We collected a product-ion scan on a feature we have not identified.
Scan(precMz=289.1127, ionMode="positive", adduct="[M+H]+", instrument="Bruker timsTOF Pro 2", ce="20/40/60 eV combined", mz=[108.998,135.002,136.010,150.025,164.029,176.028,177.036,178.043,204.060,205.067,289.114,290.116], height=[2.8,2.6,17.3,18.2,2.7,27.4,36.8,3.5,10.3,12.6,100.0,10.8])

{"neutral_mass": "288.1045", "fragments": "204.060 C10H10N3S+; 176.028 C8H6N3S+; 136.010 C6H4N2S+", "formula": "C14H16N4OS", "rdbe": "9", "groups": "amide, aniline nitrogen, pyrrolidine, thiophene, pyrimidine", "smiles": "O=C(NC1CC1)C1CCCN1c1ncnc2ccsc12"}
